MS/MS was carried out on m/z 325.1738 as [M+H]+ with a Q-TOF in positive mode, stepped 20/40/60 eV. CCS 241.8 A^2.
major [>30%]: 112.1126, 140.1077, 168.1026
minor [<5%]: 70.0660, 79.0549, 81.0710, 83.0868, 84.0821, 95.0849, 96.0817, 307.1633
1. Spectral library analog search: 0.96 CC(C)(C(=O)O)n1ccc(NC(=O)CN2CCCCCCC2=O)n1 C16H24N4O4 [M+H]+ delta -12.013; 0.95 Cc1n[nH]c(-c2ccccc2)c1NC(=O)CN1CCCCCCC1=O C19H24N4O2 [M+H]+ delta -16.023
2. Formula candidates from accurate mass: C14H23F3N2O3 (+1.4 ppm), C20H24N2S (+1.6 ppm), C9H24N8O3S (-8.3 ppm), C13H25FN2O6 (-9.7 ppm); 34 CHNOPSFCl formulas within 10 ppm
3. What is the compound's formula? C14H23F3N2O3
4. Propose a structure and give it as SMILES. CCC(NC(=O)CN1CCCCCCC1=O)C(O)C(F)(F)F
